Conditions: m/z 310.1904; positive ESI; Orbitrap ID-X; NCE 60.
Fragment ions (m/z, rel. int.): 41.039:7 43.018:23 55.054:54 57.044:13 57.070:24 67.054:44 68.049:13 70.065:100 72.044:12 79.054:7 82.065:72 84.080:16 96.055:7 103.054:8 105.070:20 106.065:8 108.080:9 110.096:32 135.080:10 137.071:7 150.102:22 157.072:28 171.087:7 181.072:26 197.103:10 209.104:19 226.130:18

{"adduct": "[M+H]+", "candidate_formulas": "C11H27N5O3S (-1.1 ppm), C19H23N3O (-3.2 ppm), C11H25ClFN7 (-4.1 ppm); 8 CHNOPSFCl formulas within 5 ppm", "formula": "C19H23N3O"}
